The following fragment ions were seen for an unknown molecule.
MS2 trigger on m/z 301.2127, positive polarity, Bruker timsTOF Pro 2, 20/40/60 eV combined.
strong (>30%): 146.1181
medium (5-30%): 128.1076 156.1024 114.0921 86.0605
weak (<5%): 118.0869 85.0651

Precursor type [M+H]+; M(neutral) = 301.2127 - 1.0073 = 300.2054 Da.
Filtering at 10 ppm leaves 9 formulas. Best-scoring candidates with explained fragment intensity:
C15H28N2O4 +1.7 ppm, 100%
C16H24N6 -2.7 ppm, 0%
C13H25FN6O -6.5 ppm, 27%
C8H25FN8O3 +6.9 ppm, 59%
C13H27F3N2O2 +9.9 ppm, 59%
On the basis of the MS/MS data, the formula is C15H28N2O4 (+1.7 ppm; 3 rings and double bonds).
Annotated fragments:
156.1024 C8H14NO2+, loss of C7H15NO2
146.1181 C7H16NO2+, loss of C8H13NO2
128.1076 C7H14NO+, loss of C8H15NO3
118.0869 C5H12NO2+, loss of C10H17NO2
114.0921 C6H12NO+, loss of C9H17NO3
86.0605 C4H8NO+, loss of C11H21NO3
So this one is N-{1-[3-(2-methoxyethyl)morpholin-4-yl]-1-oxopropan-2-yl}-2,2-dimethylpropanamide, C15H28N2O4, with SMILES COCCC1COCCN1C(=O)C(C)NC(=O)C(C)(C)C.
